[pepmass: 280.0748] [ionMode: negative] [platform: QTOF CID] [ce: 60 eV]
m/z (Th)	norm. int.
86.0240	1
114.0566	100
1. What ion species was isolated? [M-H]-
2. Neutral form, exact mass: 281.0819
3. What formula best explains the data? C14H16ClNO3
4. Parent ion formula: C14H15ClNO3-
5. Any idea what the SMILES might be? OC(=O)C1CCCN1C(=O)C(C)c1cccc(Cl)c1
